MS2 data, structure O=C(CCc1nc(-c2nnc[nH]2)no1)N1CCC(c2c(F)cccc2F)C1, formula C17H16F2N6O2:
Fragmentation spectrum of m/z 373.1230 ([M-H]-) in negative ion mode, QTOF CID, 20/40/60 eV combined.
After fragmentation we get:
66.010:32 C2N3-
80.025:24
108.032:999 C3H2N5-
148.015:52
162.042:72 C6H4N5O-
190.037:153 C7H4N5O2-
373.123:92 C17H15F2N6O2-
Collision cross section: 182.1
